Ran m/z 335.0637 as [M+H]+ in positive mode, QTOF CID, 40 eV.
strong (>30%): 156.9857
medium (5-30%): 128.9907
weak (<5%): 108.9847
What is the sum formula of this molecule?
C13H16ClFN2O3S
Assign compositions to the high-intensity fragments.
128.9907 C6H3ClF+
Detected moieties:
amide, sulfonamide, benzene ring, piperazine, aryl fluoride, aryl chloride
Give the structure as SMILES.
CC1CN(C(=O)c2cccc(Cl)c2F)CCN1S(C)(=O)=O
